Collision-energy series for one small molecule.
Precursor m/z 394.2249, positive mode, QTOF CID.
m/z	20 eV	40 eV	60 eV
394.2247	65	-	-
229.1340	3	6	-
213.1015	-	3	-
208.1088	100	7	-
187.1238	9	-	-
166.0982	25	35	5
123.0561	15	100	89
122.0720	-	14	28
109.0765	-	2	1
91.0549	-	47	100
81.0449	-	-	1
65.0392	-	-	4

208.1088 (C10H14N3O2+) rules the low-energy spectrum, and 91.0549 (C7H7+) rules the high-energy one.
ADDUCT: [M+H]+
FRAGMENTS: 208.1088 C10H14N3O2+; 166.0982 C8H12N3O+; 123.0561 C6H7N2O+; 122.0720 C6H8N3+; 91.0549 C7H7+
FORMULA: C22H27N5O2
NAME: 3-(1-benzyl-3,5-dimethyl-1H-pyrazol-4-yl)-4-(1,5-dimethyl-1H-pyrazole-3-carbonyl)morpholine
SMILES: Cc1nn(Cc2ccccc2)c(C)c1C1COCCN1C(=O)c1cc(C)n(C)n1
